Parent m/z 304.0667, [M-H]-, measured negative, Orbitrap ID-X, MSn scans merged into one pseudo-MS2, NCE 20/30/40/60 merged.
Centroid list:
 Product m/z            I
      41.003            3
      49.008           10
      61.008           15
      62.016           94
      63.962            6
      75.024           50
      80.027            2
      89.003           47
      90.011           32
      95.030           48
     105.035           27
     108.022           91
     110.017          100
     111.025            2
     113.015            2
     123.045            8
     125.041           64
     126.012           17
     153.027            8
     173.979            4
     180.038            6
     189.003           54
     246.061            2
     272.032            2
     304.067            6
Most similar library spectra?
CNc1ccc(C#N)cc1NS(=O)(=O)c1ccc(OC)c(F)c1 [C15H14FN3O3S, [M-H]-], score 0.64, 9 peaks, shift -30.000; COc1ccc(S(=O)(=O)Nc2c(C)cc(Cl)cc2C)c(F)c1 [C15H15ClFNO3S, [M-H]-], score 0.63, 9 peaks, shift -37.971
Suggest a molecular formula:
C12H16FNO5S
Fragment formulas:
189.003 C7H6FO3S-, 125.041 C7H6FO-, 110.017 C6H3FO-, 95.030 C6H4F-, 75.024 C6H3-
Does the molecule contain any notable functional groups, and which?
carboxylic acid, methoxy, sulfonamide, benzene ring, aryl fluoride
SMILES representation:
CCCN(CC(=O)O)S(=O)(=O)c1ccc(OC)c(F)c1
